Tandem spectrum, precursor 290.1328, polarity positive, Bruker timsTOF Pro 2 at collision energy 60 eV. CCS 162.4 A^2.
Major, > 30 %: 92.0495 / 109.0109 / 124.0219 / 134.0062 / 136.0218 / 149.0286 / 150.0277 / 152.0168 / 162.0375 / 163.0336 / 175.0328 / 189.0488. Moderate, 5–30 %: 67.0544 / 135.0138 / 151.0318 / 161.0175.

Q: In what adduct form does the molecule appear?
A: [M+H]+
Q: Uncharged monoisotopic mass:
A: 289.1249
Q: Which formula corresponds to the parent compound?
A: C15H19N3OS
Q: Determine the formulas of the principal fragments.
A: 189.0488 C10H9N2S+, 175.0328 C9H7N2S+, 163.0336 C8H7N2S+, 162.0375 C9H8NS+, 151.0318 C7H7N2S+, 136.0218 C7H6NS+, 134.0062 C7H4NS+, 92.0495 C6H6N+
Q: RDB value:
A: 8
Q: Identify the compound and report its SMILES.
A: CN(C)C(=O)C1CCCN(c2nc3ccccc3s2)C1
Q: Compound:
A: 1-(1,3-benzothiazol-2-yl)-N,N-dimethylpiperidine-3-carboxamide
